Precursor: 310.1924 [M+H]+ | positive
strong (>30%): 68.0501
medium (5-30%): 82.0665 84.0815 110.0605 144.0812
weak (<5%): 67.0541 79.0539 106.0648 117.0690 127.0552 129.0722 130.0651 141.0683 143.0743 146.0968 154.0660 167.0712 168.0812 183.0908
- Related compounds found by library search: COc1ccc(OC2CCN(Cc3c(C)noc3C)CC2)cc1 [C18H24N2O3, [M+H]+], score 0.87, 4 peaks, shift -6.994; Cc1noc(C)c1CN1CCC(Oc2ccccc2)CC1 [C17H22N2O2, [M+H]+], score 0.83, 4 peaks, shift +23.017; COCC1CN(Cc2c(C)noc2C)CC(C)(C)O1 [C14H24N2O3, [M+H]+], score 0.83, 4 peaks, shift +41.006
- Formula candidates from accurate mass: C9H24FN9S (-2.6 ppm), C19H23N3O (+3.3 ppm), C9H21F2N9O (+4.6 ppm), C15H29ClFNO2 (-6.3 ppm), C16H27N3OS (-7.6 ppm); 14 CHNOPSFCl formulas within 10 ppm
- Which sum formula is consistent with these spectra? C19H23N3O
- Assign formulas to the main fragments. 110.0605 C6H8NO+, 84.0815 C5H10N+, 68.0501 C4H6N+
- SMILES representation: Cc1noc(C)c1CN1CCC(c2c[nH]c3ccccc23)CC1
- Instrument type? Bruker timsTOF Pro 2
- Collision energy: 60 eV
- Collision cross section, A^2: 180.8
